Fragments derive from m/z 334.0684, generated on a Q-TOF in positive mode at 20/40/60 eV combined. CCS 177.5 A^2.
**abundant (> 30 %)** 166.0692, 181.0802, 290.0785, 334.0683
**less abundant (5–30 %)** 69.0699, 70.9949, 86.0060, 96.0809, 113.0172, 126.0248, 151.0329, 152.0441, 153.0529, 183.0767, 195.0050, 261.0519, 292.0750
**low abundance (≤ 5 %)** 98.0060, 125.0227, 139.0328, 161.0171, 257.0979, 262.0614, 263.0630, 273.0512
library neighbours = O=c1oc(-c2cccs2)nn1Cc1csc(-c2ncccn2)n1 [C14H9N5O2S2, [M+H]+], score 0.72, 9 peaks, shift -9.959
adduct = [M+H]+
formula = C15H15N3O2S2
fragments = 290.0785 C14H16N3S2+, 166.0692 C9H12NS+, 139.0328 C6H7N2S+, 86.0060 C3H4NS+, 69.0699 C5H9+
smiles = O=c1oc(-c2cccs2)nn1Cc1csc(C2CCCC2)n1
